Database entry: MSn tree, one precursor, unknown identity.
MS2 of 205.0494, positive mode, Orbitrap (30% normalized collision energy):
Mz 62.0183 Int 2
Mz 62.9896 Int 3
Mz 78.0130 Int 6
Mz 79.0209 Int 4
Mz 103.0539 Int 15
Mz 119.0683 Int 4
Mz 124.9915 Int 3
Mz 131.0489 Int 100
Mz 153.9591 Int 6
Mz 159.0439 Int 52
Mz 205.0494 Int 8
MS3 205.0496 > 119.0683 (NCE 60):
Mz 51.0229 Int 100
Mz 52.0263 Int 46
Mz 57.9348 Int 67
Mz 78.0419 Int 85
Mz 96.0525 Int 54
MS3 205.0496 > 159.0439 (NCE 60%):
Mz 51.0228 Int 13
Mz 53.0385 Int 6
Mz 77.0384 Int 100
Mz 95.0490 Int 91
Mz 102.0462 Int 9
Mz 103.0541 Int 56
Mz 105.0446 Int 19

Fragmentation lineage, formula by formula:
C11H9O4+ -(CH2O2)-> C10H7O2+
{"adduct": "[M+H]+", "formula": "C11H8O4", "smiles": "Cc1c(C(=O)O)oc(=O)c2ccccc12"}
